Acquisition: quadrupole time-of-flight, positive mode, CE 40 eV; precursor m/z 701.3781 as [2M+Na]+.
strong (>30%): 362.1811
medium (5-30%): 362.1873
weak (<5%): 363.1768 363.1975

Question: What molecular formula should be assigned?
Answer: C20H25N3O2
